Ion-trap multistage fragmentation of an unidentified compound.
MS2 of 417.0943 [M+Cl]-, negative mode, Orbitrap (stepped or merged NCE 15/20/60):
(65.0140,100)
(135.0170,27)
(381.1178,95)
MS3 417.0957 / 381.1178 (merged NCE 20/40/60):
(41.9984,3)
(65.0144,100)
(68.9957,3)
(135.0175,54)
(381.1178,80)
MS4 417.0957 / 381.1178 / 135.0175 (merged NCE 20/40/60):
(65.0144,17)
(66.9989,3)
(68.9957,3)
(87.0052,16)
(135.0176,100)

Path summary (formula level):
C17H17ClF3N4O3-, minus ClH gives C17H16F3N4O3-, minus C13H14N2O3 gives C4H2F3N2-
formula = C17H17F3N4O3
smiles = Cc1c(NC(=O)c2cc(C(F)(F)F)[nH]n2)cccc1C(=O)N1CCOCC1
